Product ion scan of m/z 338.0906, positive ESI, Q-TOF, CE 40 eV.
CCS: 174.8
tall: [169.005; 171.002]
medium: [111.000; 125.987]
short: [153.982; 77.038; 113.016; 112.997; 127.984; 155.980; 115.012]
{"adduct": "[M+H]+", "formula": "C15H16ClN3O4", "smiles": "COc1ccc(Cl)cc1C(=O)N1CC(O)CC1c1nc(C)no1"}
